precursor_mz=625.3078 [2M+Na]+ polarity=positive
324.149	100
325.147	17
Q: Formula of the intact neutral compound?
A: C17H20FN3O
Q: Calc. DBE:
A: 9
Q: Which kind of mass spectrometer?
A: Bruker timsTOF Pro 2
Q: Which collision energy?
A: 20 eV
Q: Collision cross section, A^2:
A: 245.9
